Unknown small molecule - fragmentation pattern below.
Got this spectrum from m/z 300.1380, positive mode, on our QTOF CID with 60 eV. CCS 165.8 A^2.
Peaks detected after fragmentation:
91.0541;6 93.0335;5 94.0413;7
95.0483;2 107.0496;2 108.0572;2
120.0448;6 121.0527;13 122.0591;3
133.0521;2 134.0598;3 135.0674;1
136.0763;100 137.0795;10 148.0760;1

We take [M+H]+, so the intact neutral weighs 300.1380 - 1.0073 = 299.1307 Da.
Mass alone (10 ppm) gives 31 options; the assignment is C13H21N3O3S, error +1.2 ppm, RDBE 5.
MS2 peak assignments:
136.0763 C8H10NO+, loss of C5H12N2O2S
134.0598 C8H8NO+, loss of C5H14N2O2S
121.0527 C7H7NO+, loss of C6H15N2O2S
120.0448 C7H6NO+, loss of C6H16N2O2S
93.0335 C6H5O+, loss of C7H17N3O2S
In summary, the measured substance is CCN(C)S(=O)(=O)N1CCN(c2cccc(O)c2)CC1, of composition C13H21N3O3S.
